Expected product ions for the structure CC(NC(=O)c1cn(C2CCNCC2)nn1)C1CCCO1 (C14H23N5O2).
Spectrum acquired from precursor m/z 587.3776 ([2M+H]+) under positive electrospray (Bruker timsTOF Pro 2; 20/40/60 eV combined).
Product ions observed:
**Strong** 294.193 [C14H24N5O2+]
**Medium** 84.082 [C5H10N+], 116.108 [C6H14NO+]
**Weak** 82.064 [C5H8N+], 151.087, 183.113, 211.119 [C9H15N4O2+], 211.145
Ion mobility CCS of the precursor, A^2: 234.9
